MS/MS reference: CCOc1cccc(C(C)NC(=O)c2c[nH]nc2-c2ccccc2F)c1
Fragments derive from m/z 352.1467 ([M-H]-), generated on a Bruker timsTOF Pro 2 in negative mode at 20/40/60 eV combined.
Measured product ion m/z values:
(112.033, 4) | (114.035, 2) [C8H4N-] | (132.039, 3) | (133.046, 2) | (139.031, 3) | (140.027, 6) | (140.038, 4) [C9H4N2-] | (141.046, 7) [C9H5N2-] | (160.033, 6) | (161.052, 44) [C9H6FN2-] | (168.033, 15) [C10H4N2O-] | (183.044, 20) | (184.052, 8) | (303.102, 4) [C18H13N3O2-] | (332.142, 12) [C20H18N3O2-] | (352.147, 100) [C20H19FN3O2-]
Collision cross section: 186.7
